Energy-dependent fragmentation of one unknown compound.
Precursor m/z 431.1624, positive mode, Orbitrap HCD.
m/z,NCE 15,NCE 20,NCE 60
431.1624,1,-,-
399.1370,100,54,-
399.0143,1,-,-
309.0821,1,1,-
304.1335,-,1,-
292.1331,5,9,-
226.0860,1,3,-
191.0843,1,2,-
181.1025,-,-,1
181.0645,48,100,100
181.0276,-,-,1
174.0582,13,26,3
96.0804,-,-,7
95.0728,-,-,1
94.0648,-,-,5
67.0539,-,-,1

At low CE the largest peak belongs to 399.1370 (C21H23N2O4S+); by high CE, 181.0645 (C13H9O+) is largest.
Precursor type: [M+H]+
Give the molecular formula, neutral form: C22H26N2O5S
Molecular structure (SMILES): O=S(C)(=O)N1CCC(CNC(=O)C2c3ccccc3Oc3ccccc32)(OC)CC1
